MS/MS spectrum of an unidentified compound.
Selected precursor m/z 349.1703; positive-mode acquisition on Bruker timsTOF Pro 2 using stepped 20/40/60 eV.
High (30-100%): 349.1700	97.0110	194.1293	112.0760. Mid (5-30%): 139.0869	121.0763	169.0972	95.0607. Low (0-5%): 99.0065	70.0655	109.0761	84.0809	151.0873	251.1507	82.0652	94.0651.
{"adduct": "[M+H]+", "formula": "C17H24N4O2S", "smiles": "Cc1cnn(CC2CN(CC(=O)N(C)Cc3cccs3)CCO2)c1"}
